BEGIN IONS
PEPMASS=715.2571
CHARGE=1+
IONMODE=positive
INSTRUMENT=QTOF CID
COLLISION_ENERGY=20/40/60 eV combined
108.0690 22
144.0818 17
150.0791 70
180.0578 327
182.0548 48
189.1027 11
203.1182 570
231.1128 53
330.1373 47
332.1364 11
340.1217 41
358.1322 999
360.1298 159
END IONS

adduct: [2M+H]+
formula: C19H20ClN3O2
smiles: CC(=O)Nc1ccc(NC2CCCN(c3ccccc3Cl)C2=O)cc1
